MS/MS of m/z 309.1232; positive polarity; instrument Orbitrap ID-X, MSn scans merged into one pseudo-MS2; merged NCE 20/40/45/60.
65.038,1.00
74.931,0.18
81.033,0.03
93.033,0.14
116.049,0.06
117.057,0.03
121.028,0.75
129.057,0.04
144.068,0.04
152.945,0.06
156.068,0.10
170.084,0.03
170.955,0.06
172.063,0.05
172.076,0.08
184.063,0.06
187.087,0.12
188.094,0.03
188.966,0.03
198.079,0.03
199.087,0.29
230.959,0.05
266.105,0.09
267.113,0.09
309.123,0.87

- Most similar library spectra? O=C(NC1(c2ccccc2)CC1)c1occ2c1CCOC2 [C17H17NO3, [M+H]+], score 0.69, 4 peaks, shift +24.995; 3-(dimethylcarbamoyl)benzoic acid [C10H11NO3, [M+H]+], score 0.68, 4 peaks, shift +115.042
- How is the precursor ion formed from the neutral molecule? [M+H]+
- Monoisotopic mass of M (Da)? 308.1161
- Molecular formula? C18H16N2O3
- Common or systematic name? 6-(2-furyl)-1-(4-methoxyphenyl)-1,5,6,7-tetrahydro-4H-indazol-4-one
- Connectivity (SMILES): COc1ccc(-n2ncc3c2CC(c2ccco2)CC3=O)cc1
